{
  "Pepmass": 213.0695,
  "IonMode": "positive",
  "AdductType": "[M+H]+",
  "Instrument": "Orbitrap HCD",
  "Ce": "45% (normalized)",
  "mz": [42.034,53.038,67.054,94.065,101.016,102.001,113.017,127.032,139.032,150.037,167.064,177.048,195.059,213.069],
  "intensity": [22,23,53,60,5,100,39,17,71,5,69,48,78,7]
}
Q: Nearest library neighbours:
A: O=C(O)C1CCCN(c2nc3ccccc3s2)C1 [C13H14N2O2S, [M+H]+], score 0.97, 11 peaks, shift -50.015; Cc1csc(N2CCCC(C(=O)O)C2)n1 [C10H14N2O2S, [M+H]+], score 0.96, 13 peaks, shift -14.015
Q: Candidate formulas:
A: C7H6F2N6 (+0.1 ppm), C9H9F5 (-1.0 ppm), C9H12N2O2S (+1.3 ppm), C17H8 (-1.8 ppm), C7H14FO4P (+4.0 ppm); 7 CHNOPSFCl formulas within 5 ppm
Q: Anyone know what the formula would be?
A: C9H12N2O2S
Q: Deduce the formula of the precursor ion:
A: C9H13N2O2S+
Q: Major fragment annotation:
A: 195.059 C9H11N2OS+, 177.048 C9H9N2S+, 167.064 C8H11N2S+, 139.032 C6H7N2S+, 113.017 C4H5N2S+, 94.065 C6H8N+, 67.054 C5H7+, 53.038 C4H5+
Q: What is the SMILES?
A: O=C(O)C1CCCN(c2nccs2)C1
Q: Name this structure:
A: 1-(thiazol-2-yl)piperidine-3-carboxylic acid
